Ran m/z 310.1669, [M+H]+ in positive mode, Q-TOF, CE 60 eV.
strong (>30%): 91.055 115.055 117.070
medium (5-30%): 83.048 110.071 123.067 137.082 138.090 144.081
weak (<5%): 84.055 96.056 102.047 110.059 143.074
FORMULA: C17H19N5O
SMILES: Cc1ccc(-c2nc(CN3CCn4c(C)nnc4C3)co2)cc1
